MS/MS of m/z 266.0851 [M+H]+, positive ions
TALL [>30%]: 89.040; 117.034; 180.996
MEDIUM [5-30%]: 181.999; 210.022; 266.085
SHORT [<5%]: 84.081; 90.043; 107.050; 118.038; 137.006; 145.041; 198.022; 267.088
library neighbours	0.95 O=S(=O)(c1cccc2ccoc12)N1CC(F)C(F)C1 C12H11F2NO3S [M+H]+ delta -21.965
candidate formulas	C11H9F2N5O (+1.2 ppm), C13H15NO3S (+2.1 ppm), C7H16N5O2PS (+6.0 ppm), C10H13F2NO5 (+6.2 ppm), C9H15NO8 (-7.3 ppm); 20 CHNOPSFCl formulas within 10 ppm
formula	C13H15NO3S
smiles	c12occc1cccc2S(=O)(=O)N1CC(CC)C1
instrument	Bruker timsTOF Pro 2
collision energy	stepped 20/40/60 eV
ccs	154.6
